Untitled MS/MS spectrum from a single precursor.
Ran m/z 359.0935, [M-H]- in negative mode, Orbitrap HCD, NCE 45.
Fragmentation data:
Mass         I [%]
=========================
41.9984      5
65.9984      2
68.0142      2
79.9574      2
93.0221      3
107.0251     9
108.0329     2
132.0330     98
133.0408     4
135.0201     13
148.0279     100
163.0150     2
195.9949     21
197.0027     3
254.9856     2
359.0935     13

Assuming [M-H]-, subtracting the adduct gives 359.0935 + 1.0073 = 360.1008 Da for the neutral.
58 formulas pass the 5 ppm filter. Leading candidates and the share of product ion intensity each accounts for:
C15H16N6O3S +0.9 ppm, 100%
C14H18ClFN4O4 +2.0 ppm, 99%
C12H17FN6O4S -2.3 ppm, 99%
Annotation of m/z 79.9574 as O3S- requires C15H16N6O3S; C14H18ClFN4O4 cannot supply it.
Consensus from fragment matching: C15H16N6O3S (+0.9 ppm error, RDBE 11).
Candidate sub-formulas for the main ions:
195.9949 C7H4N2O3S-, loss of C8H11N4
133.0408 C7H5N2O-, loss of C8H10N4O2S
132.0330 C7H4N2O-, loss of C8H11N4O2S
41.9984 CNO-, loss of C14H15N5O2S; cyanate
Explained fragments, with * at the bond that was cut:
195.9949 *S(=O)(=O)c1ccc2[nH]c(=O)[nH]c2c1
133.0408 *c1ccc2[nH]c(=O)[nH]c2c1
132.0330 *c1ccc2[nH]c(=O)[nH]c2c1
The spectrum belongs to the C15H16N6O3S compound O=c1[nH]c2ccc(S(=O)(=O)N3CCN(c4cccnn4)CC3)cc2[nH]1.
